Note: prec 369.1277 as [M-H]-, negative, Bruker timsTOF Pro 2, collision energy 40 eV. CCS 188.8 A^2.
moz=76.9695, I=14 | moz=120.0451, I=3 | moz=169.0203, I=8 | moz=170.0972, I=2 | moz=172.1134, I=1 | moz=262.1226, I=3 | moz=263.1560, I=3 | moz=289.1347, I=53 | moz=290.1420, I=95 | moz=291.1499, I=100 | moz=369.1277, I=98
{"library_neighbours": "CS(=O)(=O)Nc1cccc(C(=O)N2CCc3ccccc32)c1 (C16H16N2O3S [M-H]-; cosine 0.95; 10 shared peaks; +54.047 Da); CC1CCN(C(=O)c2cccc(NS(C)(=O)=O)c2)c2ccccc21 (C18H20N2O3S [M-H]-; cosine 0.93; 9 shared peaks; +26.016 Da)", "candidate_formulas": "C20H22N2O3S (-0.4 ppm), C10H20F2N8O3S (+0.7 ppm), C17H26ClF3OS (+1.3 ppm); 102 CHNOPSFCl formulas within 10 ppm", "formula": "C20H22N2O3S", "fragments": "291.1499 C19H19N2O-; 290.1420 C19H18N2O-; 289.1347 C19H17N2O-; 169.0203 C7H7NO2S-; 76.9695 CHO2S-", "groups": "amide, aniline nitrogen, sulfonamide, benzene ring", "smiles": "CS(=O)(=O)Nc1cccc(C(=O)N2CC3(CCCC3)c3ccccc32)c1"}
